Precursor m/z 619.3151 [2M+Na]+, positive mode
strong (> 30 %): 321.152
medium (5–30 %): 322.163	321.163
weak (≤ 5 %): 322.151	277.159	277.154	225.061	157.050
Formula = C13H22N4O4
Precursor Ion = C26H44N8NaO8+
Rdbe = 5
Smiles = C1C(C)N(CCOC)CCN1C(=O)Cn1nc(C)oc1=O
Instrument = Bruker timsTOF Pro 2
Collision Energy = 40 eV
Ccs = 250.1
